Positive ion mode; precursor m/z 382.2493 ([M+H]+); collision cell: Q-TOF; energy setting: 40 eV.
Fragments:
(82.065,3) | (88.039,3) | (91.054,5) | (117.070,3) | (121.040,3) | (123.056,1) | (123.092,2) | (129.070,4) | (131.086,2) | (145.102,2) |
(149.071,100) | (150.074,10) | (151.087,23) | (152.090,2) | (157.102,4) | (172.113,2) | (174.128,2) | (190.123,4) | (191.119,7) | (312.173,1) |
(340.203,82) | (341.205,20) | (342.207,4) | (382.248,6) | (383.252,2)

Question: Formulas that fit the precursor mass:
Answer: C23H31N3O2 (+1.0 ppm), C20H32FN3O3 (-2.0 ppm), C11H28F5N9 (+8.5 ppm); 33 CHNOPSFCl formulas within 10 ppm
Question: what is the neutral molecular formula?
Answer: C23H31N3O2
Question: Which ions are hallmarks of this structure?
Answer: 91.054 = benzyl/tropylium
Question: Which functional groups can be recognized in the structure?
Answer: amide, alcohol, benzene ring, pyridine, piperidine
Question: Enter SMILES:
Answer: c1cccc(C2CCN(C(=O)c3ccc(N(CC)C(C)C)nc3)CC2CO)c1
Question: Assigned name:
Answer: [(3R,4R)-1-{6-[ethyl(propan-2-yl)amino]pyridine-3-carbonyl}-4-phenylpiperidin-3-yl]methanol
